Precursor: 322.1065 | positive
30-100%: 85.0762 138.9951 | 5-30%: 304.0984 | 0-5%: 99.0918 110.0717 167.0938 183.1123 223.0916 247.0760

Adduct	[M+H]+
Candidate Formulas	C14H16ClN5O2 (-0.1 ppm), C9H13F2N7O4 (-1.5 ppm), C12H12FN7O3 (+2.0 ppm), C19H15NO4 (-2.8 ppm); 33 CHNOPSFCl formulas within 5 ppm
Formula	C14H16ClN5O2
Fragments	138.9951 C7H4ClO+
Smiles	COc1nc(CNC(=O)c2ccccc2Cl)nc(N(C)C)n1
Instrument	Orbitrap ID-X
Collision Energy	45% (normalized)
